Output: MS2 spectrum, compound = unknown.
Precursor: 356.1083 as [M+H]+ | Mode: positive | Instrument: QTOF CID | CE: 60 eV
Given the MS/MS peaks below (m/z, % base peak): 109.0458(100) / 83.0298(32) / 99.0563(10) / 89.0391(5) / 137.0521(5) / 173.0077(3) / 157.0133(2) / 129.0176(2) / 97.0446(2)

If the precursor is [M+H]+, then M = 356.1083 - 1.0073 = 355.1010 Da.
Of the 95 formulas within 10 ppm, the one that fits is C15H18FN3O4S (+2.3 ppm, RDBE 8).
Reading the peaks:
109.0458 C7H6F+, loss of C8H13N3O4S; fluorobenzyl
99.0563 C4H7N2O+, loss of C11H12FNO3S
89.0391 C7H5+, loss of C8H14FN3O4S
Cleavage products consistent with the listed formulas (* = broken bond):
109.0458 *c1c(C)cccc1F
99.0563 *Oc1cnn(C)c1
89.0391 *c1cccc(C)c1*
The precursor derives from (3R,4R)-1-(2-fluoro-6-methylbenzenesulfonyl)-4-[(1-methyl-1H-pyrazol-4-yl)oxy]pyrrolidin-3-ol (C15H18FN3O4S), SMILES Cc1cccc(F)c1S(=O)(=O)N1CC(O)C(Oc2cnn(C)c2)C1.
